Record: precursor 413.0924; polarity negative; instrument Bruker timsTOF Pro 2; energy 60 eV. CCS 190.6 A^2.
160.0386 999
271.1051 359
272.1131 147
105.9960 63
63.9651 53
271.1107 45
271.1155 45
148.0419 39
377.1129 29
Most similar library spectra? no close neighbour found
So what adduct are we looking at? [M+Cl]-
Molecular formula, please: C16H21F3N2O3S
Product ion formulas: 160.0386 C7H5F3N-, 105.9960 C2H4NO2S-
SMILES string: CCCS(=O)(=O)N1CCCC(C(=O)Nc2cccc(C(F)(F)F)c2)C1
What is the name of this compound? 1-(propane-1-sulfonyl)-N-[3-(trifluoromethyl)phenyl]piperidine-3-carboxamide
